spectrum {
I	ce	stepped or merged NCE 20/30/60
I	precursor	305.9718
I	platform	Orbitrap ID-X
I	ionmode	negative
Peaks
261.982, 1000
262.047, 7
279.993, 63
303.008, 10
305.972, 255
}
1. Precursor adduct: [M-H]-
2. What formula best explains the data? C14H7Cl2NO3
3. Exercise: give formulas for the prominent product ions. 261.982 C13H6Cl2NO-
4. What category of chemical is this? Organoheterocyclic compounds > Azoles > Oxazoles
5. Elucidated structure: O=C(O)c1ccc2nc(-c3cc(Cl)cc(Cl)c3)oc2c1
6. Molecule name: Tafamidis
